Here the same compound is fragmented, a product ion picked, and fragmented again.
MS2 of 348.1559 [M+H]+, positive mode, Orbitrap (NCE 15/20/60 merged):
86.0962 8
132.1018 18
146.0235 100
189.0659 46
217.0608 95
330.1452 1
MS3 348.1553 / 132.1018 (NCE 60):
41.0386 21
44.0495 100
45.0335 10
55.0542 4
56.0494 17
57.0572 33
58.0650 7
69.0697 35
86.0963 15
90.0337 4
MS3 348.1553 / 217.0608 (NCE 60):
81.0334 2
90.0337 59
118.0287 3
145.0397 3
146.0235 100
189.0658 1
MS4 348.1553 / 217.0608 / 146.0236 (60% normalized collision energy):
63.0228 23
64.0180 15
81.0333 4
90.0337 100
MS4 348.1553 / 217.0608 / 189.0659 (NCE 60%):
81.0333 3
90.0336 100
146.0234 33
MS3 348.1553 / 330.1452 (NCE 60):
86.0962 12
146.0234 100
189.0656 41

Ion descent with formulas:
C17H22N3O5+, minus C11H8N2O3 gives C6H14NO2+
C17H22N3O5+, minus C6H13NO2 gives C11H9N2O3+, minus C3H5NO gives C8H4NO2+
C17H22N3O5+, minus C6H13NO2 gives C11H9N2O3+, minus CO gives C10H9N2O2+
C17H22N3O5+, minus H2O gives C17H20N3O4+
Q: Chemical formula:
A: C17H21N3O5
Q: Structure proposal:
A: c1cccc2[nH]c(=O)n(C(C)C(=O)NC(C(=O)O)C(C)CC)c(=O)c12
Q: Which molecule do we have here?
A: EiM07-17663
